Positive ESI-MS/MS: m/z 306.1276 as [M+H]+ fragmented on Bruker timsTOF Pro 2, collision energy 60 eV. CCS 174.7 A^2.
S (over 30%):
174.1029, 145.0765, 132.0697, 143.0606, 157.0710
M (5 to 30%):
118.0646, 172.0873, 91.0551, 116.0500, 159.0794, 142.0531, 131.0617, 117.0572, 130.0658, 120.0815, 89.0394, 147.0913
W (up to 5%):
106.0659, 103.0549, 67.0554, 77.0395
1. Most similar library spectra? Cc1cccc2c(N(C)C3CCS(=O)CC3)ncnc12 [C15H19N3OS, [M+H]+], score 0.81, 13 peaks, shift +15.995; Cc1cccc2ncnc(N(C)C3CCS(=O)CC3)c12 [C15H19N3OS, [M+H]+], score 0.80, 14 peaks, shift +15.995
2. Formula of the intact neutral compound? C15H19N3O2S
3. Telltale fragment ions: 77.0395 = phenyl
4. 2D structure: Cc1cccc2c(N(C)C3CCS(=O)(=O)CC3)ncnc12
5. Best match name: 4-[methyl(8-methylquinazolin-4-yl)amino]-1lambda6-thiane-1,1-dione
